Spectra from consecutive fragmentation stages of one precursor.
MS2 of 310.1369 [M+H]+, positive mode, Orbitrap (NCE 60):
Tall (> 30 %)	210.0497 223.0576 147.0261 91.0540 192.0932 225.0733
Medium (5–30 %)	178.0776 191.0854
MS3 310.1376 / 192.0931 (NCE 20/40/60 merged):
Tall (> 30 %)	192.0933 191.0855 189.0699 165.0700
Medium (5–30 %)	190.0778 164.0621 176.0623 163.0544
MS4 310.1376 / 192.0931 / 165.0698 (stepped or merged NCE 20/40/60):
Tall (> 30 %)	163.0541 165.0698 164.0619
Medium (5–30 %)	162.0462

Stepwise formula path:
C18H20N3S+, minus C3H8N3S gives C15H12+, minus C2H3 gives C13H9+
Formula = C18H19N3S
Name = N-(6,11-dihydrodibenzo[b,e]thiepin-11-ylmethyl)-N-(4,5-dihydro-1H-imidazol-2-yl)amine
Smiles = c1ccc2c(c1)CSc1ccccc1C2CNC1=NCCN1
